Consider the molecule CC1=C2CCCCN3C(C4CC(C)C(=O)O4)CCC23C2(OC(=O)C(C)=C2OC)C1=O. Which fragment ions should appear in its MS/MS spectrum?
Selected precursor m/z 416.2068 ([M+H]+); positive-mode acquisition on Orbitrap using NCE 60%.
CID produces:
- intense (over 30%): 174.128 [C12H16N+] 190.123 [C12H16NO+] 162.128 [C11H16N+] 289.168 [C17H23NO3+] 288.160 [C17H22NO3+] 136.112 [C9H14N+] 272.165 [C17H22NO2+] 134.096 [C9H12N+]
- moderate (5 to 30%): 200.107 [C13H14NO+] 99.044 [C5H7O2+] 342.170 [C20H24NO4+] 164.107 [C10H14NO+] 186.128 [C13H16N+] 216.139 [C14H18NO+] 260.165 [C16H22NO2+] 175.136 [C12H17N+]
